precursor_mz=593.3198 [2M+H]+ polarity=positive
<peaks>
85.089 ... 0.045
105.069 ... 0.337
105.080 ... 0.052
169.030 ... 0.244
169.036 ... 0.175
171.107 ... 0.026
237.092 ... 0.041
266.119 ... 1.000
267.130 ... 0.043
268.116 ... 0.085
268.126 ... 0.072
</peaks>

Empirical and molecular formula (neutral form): C15H24N2O2S
Parent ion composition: C30H49N4O4S2+
Tentative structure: CNCC1CCN(S(=O)(=O)c2ccc(C)cc2C)CC1
Instrument: Bruker timsTOF Pro 2
Which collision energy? 60 eV
Collision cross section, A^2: 242.8
